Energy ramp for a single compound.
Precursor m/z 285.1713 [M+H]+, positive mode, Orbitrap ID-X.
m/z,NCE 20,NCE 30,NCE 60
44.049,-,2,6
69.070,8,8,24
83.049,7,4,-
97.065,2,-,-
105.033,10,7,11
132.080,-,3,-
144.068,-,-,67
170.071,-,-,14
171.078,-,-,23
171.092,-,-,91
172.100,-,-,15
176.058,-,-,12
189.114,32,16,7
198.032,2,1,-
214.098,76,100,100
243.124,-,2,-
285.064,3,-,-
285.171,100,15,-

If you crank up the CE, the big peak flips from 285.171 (C16H21N4O+) to 214.098 (C12H12N3O+).
FORMULA: C16H20N4O
SMILES: CC(NC(=O)N1CCCC1)c1ccc(-n2ccnc2)cc1
